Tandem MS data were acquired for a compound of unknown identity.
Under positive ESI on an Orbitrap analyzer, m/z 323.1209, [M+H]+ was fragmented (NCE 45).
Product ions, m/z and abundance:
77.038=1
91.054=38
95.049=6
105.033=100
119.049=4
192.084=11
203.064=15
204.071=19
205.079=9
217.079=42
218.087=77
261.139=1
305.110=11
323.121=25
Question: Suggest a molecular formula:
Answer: C19H18N2OS
Question: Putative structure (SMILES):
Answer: c1(C(=O)CSc2nc(C)c3c(c2C#N)CCCC3)ccccc1
